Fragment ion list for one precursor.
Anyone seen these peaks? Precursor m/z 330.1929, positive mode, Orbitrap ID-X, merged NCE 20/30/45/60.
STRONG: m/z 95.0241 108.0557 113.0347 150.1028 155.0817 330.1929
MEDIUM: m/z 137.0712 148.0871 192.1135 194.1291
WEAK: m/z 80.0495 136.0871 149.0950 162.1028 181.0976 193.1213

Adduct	[M+H]+
Formula	C17H23N5O2
Smiles	CC(C)n1ccc(C(=O)N(C)c2ccc(N3CCOCC3)nc2)n1
